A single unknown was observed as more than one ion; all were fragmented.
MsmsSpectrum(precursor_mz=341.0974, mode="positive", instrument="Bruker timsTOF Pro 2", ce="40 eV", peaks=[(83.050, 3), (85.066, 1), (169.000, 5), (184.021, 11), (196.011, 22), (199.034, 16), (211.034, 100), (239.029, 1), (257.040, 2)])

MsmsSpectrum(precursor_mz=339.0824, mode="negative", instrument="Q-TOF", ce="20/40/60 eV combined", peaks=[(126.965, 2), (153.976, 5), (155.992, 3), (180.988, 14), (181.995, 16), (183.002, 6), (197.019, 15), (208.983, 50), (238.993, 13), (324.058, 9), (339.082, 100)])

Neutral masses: 340.0901 from 341.0974 as [M+H]+, 340.0897 from 339.0824 as [M-H]-.
Which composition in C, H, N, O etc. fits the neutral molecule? C15H17FN2O4S
Fragment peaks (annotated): from the [M+H]+ precursor, 211.034 C9H8FN2OS+, 199.034 C8H8FN2OS+, 196.011 C8H5FN2OS+, 83.050 C5H7O+
Top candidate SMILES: C1(COCC(=O)Nc2nc3c(OC)cc(F)cc3s2)CCOC1
